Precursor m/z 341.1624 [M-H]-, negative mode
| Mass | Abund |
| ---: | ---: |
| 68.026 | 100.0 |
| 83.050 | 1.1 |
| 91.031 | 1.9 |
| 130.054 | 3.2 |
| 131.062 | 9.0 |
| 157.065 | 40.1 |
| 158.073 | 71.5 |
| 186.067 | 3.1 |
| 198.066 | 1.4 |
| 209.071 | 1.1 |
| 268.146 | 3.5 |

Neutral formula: C18H22N4O3
List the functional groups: carboxylic acid, amide, benzene ring
Structure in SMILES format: Cc1cc(C(=O)N2CCCC(CC(=O)O)CC2)ccc1-n1cncn1
Instrument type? Bruker timsTOF Pro 2
CE: 60 eV
CCS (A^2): 186.1
